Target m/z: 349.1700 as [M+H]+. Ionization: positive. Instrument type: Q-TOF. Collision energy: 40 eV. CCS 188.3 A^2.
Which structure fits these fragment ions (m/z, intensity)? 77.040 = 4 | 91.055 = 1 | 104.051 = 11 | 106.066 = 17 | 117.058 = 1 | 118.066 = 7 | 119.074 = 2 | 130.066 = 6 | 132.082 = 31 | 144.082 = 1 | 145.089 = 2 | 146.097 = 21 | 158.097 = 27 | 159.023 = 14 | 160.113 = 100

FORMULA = C17H24N4O2S
GROUPS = aniline nitrogen; sulfonamide; benzene ring; piperidine; pyrazole
SMILES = CCn1cc(S(=O)(=O)N(C)C2CCCN(c3ccccc3)C2)cn1
